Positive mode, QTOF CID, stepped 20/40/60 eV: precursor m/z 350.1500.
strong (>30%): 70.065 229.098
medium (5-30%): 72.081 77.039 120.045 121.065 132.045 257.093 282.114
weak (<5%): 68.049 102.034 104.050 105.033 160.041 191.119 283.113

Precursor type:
[M+H]+
Candidate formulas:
C20H19N3O3 (+0.2 ppm), C16H23F3NO2P (+2.5 ppm), C12H26ClF2N3O2S (+7.1 ppm), C8H16F5N9O (+8.4 ppm); 63 CHNOPSFCl formulas within 10 ppm
What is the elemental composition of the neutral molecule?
C20H19N3O3
Looking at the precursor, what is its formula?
C20H20N3O3+
Structure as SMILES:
O=C(Nc1ccccc1)C1CCCN1C(=O)Cc1noc2ccccc12
